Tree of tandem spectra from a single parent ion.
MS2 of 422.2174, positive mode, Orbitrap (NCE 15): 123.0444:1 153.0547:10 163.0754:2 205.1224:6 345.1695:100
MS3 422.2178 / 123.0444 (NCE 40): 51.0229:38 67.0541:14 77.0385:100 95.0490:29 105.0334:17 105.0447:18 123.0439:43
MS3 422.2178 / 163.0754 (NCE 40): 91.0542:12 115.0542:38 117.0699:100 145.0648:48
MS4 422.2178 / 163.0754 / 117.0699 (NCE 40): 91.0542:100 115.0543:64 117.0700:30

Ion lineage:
C22H32NO7+, minus C15H25NO5 gives C7H7O2+
C22H32NO7+, minus C12H21NO5 gives C10H11O2+, minus CH2O2 gives C9H9+
{"adduct": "[M+NH4]+", "formula": "C22H28O7", "smiles": "c1(O)c(O)cc(CCC(CCCCc2ccc(O)c(O)c2)OC(C)=O)cc1OC"}
